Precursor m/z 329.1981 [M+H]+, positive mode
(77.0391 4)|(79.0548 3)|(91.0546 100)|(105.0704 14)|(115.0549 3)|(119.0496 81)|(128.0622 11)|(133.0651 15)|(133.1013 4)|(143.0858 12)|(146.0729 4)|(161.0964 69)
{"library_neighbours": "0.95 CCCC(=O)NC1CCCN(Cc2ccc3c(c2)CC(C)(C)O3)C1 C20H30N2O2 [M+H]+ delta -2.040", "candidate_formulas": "C13H27F3N4S (-0.1 ppm), C18H24N4O2 (+2.7 ppm), C15H28ClF3N2 (+4.6 ppm), C13H30FN2O4P (-5.8 ppm), C23H24N2 (-9.5 ppm); 29 CHNOPSFCl formulas within 10 ppm", "formula": "C18H24N4O2", "precursor_ion": "C18H25N4O2+", "fragments": "161.0964 C11H13O+; 133.0651 C9H9O+; 119.0496 C8H7O+; 105.0704 C8H9+; 91.0546 C7H7+", "diagnostic_ions": "91.0546 = benzyl/tropylium, 77.0391 = phenyl", "smiles": "CC1(C)Cc2cc(CN3CCC(O)(Cn4ccnn4)C3)ccc2O1", "name": "1-[(2,2-dimethyl-2,3-dihydro-1-benzofuran-5-yl)methyl]-3-[(1H-1,2,3-triazol-1-yl)methyl]pyrrolidin-3-ol", "instrument": "Bruker timsTOF Pro 2", "collision_energy": "60 eV", "ccs": "183.0"}
